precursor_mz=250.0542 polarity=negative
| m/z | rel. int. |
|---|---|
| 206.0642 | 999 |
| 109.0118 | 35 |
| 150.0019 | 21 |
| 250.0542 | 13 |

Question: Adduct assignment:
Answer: [M-H]-
Question: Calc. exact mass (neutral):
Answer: 251.0616
Question: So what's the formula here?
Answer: C12H13NO3S
Question: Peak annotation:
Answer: 206.0642 C11H12NOS-
Question: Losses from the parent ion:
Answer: CO2 (carbon dioxide) to 206.0642
Question: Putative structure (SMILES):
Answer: c1(=O)c2ccccc2sn1C(C(=O)O)C(C)C
Question: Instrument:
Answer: Orbitrap ID-X
Question: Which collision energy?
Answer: NCE 20%
